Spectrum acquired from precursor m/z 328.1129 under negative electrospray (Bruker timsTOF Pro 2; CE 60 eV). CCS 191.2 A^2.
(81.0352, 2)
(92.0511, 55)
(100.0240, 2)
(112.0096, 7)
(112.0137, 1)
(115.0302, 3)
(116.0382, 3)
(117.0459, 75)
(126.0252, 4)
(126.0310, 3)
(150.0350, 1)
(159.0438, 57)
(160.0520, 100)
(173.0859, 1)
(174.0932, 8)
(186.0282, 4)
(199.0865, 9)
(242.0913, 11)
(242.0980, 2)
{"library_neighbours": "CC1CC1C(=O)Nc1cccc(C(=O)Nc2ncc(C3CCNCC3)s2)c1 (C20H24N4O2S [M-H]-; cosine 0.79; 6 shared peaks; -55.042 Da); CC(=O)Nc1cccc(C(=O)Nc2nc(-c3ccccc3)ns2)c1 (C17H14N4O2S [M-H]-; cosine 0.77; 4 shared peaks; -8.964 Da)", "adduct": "[M-H]-", "neutral_mass": "329.1198", "formula": "C17H19N3O2S", "precursor_ion": "C17H18N3O2S-", "fragments": "199.0865 C12H11N2O-, 174.0932 C11H12NO-, 159.0438 C10H7O2-, 117.0459 C7H5N2-, 92.0511 C6H6N-", "smiles": "Cc1nc(NC(=O)c2ccc(NC(=O)C3CC3C)cc2)sc1C"}
